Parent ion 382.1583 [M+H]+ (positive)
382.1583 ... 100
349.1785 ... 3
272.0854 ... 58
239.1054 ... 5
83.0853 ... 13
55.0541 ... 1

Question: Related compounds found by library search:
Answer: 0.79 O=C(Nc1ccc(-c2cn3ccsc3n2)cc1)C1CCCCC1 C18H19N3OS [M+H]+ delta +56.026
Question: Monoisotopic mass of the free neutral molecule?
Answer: 381.1511
Question: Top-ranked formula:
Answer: C21H23N3O2S
Question: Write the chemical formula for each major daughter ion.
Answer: 349.1785 C21H23N3O2+; 272.0854 C14H14N3OS+; 83.0853 C6H11+
Question: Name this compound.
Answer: N-(6-ETHYL-5-OXO-5,6-DIHYDROPYRIDO[2,3-B][1,5]BENZOTHIAZEPIN-9-YL)CYCLOHEXANECARBOXAMIDE
Question: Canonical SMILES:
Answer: CCN1C(=O)c2cccnc2Sc2cc(NC(=O)C3CCCCC3)ccc21
Question: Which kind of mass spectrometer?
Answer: Orbitrap ID-X
Question: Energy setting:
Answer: NCE 20
